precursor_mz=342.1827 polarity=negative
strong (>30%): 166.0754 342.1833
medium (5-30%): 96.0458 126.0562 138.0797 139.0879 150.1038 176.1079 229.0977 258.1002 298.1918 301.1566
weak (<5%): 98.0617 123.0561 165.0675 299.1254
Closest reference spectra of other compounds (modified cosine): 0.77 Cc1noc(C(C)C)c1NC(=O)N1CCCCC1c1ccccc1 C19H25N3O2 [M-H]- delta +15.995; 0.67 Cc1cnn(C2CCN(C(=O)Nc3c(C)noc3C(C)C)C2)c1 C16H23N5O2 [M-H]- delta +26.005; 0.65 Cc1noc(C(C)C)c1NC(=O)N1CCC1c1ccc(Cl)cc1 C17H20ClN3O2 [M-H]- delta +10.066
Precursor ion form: [M-H]-
Possible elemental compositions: C19H25N3O3 (+1.1 ppm), C17H30NO4P (-3.7 ppm), C17H22FN7 (-6.1 ppm), C17H24F3N3O (+8.2 ppm); 38 CHNOPSFCl formulas within 10 ppm
Best-fit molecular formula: C19H25N3O3
Exercise: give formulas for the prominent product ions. 176.1079 C11H14NO-, 166.0754 C8H10N2O2-, 138.0797 C7H10N2O-
Output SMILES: c1cc(C2CCN(C(=O)Nc3c(C)noc3C(C)C)C2)ccc1OC
Putative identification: 3-(4-methoxyphenyl)-N-[3-methyl-5-(propan-2-yl)-1,2-oxazol-4-yl]pyrrolidine-1-carboxamide
Instrument: Bruker timsTOF Pro 2
Which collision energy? 20 eV
Collision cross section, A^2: 192.0
